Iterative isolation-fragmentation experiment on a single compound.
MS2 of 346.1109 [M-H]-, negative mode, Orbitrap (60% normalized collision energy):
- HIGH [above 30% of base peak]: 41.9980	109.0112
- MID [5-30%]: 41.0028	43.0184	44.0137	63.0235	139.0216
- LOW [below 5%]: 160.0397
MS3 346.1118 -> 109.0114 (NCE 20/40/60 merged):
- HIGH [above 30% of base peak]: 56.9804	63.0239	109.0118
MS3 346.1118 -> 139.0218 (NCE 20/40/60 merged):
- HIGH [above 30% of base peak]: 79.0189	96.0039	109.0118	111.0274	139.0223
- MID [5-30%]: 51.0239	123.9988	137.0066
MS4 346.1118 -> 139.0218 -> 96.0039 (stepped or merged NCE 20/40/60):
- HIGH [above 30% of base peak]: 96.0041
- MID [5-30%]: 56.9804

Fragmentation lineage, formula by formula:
C18H20NO4S- -(C12H15NO4)-> C6H5S-
C18H20NO4S- -(C11H13NO3)-> C7H7OS- -(C2H3O)-> C5H4S-
Question: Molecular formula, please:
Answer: C18H21NO4S
Question: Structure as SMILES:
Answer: COc1ccc(C(CCO)NC(=O)c2cc3c(s2)CCOC3)cc1
